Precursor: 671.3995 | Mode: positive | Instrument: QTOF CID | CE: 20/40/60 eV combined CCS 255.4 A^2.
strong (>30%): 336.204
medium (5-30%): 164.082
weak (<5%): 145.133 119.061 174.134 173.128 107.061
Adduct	[2M+H]+
Formula	C16H25N5O3
Fragments	336.204 C16H26N5O3+, 164.082 C8H10N3O+
Rdbe	7
Smiles	COCCN1CCCN(C(=O)c2cn[nH]c2C2CCNC2)CC1=O
